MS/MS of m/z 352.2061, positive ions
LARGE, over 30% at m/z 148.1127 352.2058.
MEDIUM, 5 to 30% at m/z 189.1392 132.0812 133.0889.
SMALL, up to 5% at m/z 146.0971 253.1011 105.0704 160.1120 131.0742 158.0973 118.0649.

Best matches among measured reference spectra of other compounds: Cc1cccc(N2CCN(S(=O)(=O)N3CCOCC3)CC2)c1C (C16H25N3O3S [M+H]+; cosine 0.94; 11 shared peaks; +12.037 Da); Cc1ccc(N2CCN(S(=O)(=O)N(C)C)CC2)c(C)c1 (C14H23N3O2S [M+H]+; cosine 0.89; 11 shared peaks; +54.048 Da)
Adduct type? [M+H]+
What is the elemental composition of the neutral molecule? C18H29N3O2S
Report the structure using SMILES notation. c1(C)cc(C)ccc1N1CCN(S(=O)(=O)N2CCC(C)CC2)CC1
Instrument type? Bruker timsTOF Pro 2
Which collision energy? stepped 20/40/60 eV
Collision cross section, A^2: 183.6
